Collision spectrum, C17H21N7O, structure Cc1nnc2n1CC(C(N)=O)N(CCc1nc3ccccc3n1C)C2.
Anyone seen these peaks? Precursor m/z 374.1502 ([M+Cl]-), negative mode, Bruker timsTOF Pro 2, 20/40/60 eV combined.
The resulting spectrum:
137.082:152[C6H9N4-] 161.044:44 180.090:999[C7H10N5O-] 338.174:366[C17H20N7O-] 374.149:374
CCS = 192.5
